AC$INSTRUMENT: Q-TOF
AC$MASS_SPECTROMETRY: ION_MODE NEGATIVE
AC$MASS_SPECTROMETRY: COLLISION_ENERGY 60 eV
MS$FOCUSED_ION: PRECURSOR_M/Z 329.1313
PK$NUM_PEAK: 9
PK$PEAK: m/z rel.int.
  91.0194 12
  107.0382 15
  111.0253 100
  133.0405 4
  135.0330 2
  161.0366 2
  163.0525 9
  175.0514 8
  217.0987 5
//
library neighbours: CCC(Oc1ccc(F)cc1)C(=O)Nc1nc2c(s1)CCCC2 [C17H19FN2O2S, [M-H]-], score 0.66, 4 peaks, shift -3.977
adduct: [M-H]-
candidate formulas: C18H19FN2O3 (+1.8 ppm), C16H18F4N2O (+9.2 ppm), C15H20F6O (-9.9 ppm); 60 CHNOPSFCl formulas within 10 ppm
formula: C18H19FN2O3
smiles: c1cccc(F)c1OC1CCN(C(=O)c2c[nH]c(=O)cc2C)CC1
